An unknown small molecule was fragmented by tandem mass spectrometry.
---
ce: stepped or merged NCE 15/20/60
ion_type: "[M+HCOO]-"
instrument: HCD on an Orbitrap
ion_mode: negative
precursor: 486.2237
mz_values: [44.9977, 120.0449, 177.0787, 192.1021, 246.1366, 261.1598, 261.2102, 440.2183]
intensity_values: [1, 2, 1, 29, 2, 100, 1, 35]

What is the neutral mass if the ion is [M+HCOO]-? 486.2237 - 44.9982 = 441.2255 Da.
Mass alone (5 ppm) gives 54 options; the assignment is C24H31N3O5, error -2.0 ppm, RDBE 11.
Breaking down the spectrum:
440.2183 C24H30N3O5-, loss of formic acid from the adduct (CH2O2)
261.1598 C15H21N2O2-, loss of C10H11NO5
192.1021 C11H14NO2-, loss of C14H18N2O5
Rough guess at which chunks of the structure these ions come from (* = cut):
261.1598 *N1CCCC(C)(C(=O)NCc2cccc(OC)c2)C1
192.1021 *C(*)(C)C(=O)NCc1cccc(OC)c1
On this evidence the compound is N1-(3,5-DIMETHOXYPHENYL)-N3-[(3-METHOXYPHENYL)METHYL]-3-METHYLPIPERIDINE-1,3-DICARBOXAMIDE (C24H31N3O5), SMILES N(C(=O)N1CCCC(C)(C(=O)NCc2cccc(OC)c2)C1)c1cc(OC)cc(OC)c1.
No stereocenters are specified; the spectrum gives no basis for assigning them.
